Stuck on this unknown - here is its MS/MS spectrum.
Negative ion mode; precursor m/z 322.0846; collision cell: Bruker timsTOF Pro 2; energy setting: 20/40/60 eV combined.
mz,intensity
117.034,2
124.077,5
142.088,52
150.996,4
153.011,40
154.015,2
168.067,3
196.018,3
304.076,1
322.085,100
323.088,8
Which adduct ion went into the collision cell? [M-H]-. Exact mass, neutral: 323.0924. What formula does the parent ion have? C16H17ClNO4-. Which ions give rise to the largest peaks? 196.018 C9H7ClNO2-, 153.011 C8H6ClO-, 150.996 C8H4ClO-, 142.088 C7H12NO2-, 124.077 C7H10NO-. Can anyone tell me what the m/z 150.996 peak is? C8H4ClO-. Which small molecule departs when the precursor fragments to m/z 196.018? C7H10O2. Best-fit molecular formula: C16H18ClNO4. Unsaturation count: 8. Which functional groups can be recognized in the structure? carboxylic acid, amide, benzene ring, aryl chloride. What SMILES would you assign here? O=C(O)C1CCC(NC(=O)C2Cc3cc(Cl)ccc3O2)CC1.
